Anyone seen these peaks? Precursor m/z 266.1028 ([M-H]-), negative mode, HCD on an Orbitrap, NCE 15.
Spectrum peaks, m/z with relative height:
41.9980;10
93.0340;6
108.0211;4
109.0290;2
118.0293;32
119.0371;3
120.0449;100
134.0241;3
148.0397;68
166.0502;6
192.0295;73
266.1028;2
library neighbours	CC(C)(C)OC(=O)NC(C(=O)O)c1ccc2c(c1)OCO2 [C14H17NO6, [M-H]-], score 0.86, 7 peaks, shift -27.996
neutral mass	267.1107
candidate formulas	C7H18N5O4P (+1.6 ppm), C13H17NO5 (-2.2 ppm), C9H13F4N5 (-2.4 ppm), C14H18FNOS (+2.9 ppm); 6 CHNOPSFCl formulas within 5 ppm
formula	C13H17NO5
smiles	CC(C)(C)OC(=O)NC(C(=O)O)c1ccc(O)cc1
